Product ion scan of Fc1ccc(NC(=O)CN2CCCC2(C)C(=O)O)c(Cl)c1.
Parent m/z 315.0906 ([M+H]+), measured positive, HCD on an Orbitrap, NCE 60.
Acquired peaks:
82.065 = 5 "C5H8N+" | 83.073 = 5 "C5H9N+" | 84.080 = 42 "C5H10N+" | 96.080 = 100 "C6H10N+" | 97.088 = 7 "C6H11N+" | 114.091 = 68 "C6H12NO+" | 124.075 = 4 "C7H10NO+" | 142.086 = 11 "C7H12NO2+"
